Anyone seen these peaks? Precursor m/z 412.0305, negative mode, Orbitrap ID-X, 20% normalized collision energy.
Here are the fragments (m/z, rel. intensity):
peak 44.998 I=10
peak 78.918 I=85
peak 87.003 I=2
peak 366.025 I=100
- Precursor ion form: [M+HCOO]-
- What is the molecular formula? C18H14BrN3O
- Best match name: N-[(2-BROMOPHENYL)METHYL]-[2,3'-BIPYRIDINE]-5-CARBOXAMIDE
- Structure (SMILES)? c1(-c2ccc(C(=O)NCc3ccccc3Br)cn2)cccnc1
